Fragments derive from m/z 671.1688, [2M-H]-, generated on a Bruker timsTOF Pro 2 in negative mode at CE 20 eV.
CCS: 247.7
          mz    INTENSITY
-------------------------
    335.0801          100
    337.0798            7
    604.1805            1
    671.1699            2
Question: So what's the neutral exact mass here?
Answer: 336.0877
Question: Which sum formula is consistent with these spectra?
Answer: C16H17ClN2O4
Question: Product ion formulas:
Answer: 335.0801 C16H16ClN2O4-
